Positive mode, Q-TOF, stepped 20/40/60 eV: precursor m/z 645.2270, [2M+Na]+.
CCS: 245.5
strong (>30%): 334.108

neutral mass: 311.1182
formula: C16H14FN5O
fragments: 334.108 C16H14FN5NaO+
